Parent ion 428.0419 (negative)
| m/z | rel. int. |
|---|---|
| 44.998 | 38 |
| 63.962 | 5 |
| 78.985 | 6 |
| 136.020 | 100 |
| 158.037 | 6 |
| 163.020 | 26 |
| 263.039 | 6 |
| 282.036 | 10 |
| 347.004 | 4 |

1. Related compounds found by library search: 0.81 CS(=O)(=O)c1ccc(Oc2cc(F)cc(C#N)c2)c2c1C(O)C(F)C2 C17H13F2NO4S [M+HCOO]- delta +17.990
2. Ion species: [M+HCOO]-
3. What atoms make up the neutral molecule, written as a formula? C17H12F3NO4S
4. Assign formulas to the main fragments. 282.036 C16H6F2NO2-; 163.020 C9H4FO2-; 136.020 C7H3FNO-; 78.985 CH3O2S-; 63.962 O2S-
5. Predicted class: Organic oxygen compounds > Organooxygen compounds > Ethers
6. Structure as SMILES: O=S(C)(=O)c1ccc(Oc2cc(F)cc(C#N)c2)c2c1C(O)C(F)(F)C2
7. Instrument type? Orbitrap ID-X
8. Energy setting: NCE 60%
